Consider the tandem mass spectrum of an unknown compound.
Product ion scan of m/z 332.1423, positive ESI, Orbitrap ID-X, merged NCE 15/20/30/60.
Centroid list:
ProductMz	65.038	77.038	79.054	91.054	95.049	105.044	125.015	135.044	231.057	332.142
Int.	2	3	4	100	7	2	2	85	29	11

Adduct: [M+H]+
Formula: C17H21N3O2S
Smiles: C1CN(C(=O)c2ccccc2OC)CCC1c1nnc(CC)s1
